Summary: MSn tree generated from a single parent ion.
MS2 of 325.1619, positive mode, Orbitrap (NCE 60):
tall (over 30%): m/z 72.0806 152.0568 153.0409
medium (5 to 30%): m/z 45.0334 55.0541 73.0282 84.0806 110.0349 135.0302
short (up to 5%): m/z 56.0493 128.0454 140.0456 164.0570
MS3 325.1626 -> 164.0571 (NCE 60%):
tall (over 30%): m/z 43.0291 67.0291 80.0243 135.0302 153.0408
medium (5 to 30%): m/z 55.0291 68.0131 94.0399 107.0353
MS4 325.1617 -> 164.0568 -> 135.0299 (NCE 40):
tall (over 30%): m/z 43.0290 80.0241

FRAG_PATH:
C13H21N6O4+ -(C7H15NO3)-> C6H6N5O+ -(CH3N)-> C5H3N4O+
Ionized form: [M+H]+. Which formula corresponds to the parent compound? C13H20N6O4. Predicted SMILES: CC(C)C(N)C(=O)OCCOCn1cnc2c(=O)nc(N)[nH]c21. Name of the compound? Valacyclovir.
